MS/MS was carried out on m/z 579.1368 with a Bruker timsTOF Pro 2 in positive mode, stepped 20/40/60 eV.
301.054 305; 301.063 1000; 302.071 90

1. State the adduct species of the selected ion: [2M+Na]+
2. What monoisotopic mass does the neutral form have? 278.0725
3. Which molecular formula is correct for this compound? C13H14N2O3S
4. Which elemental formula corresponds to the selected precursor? C26H28N4NaO6S2+
